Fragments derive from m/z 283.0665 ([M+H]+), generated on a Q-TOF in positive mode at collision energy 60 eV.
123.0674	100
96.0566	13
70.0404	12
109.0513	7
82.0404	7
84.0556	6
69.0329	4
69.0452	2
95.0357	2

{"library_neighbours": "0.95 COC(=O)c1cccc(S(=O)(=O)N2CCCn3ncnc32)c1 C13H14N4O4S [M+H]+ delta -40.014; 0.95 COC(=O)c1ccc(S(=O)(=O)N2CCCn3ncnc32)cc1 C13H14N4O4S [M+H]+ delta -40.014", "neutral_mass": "282.0587", "candidate_formulas": "C19H7FN2 (-0.4 ppm), C11H11FN4O2S (+1.9 ppm), C6H6F4N8O (-3.0 ppm), C12H12FN2O3P (+8.0 ppm); 43 CHNOPSFCl formulas within 10 ppm", "formula": "C11H11FN4O2S", "precursor_ion": "C11H12FN4O2S+", "fragments": "109.0513 C4H5N4+, 84.0556 C3H6N3+, 82.0404 C3H4N3+, 70.0404 C2H4N3+", "smiles": "O=S(=O)(c1ccc(F)cc1)N1CCCn2ncnc21", "name": "4-(4-fluorobenzenesulfonyl)-4H,5H,6H,7H-[1,2,4]triazolo[1,5-a]pyrimidine"}
